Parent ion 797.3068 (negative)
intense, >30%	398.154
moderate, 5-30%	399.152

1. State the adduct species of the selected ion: [2M-H]-
2. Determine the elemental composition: C24H21N3O3
3. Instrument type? Bruker timsTOF Pro 2
4. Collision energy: 40 eV
5. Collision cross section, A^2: 283.9
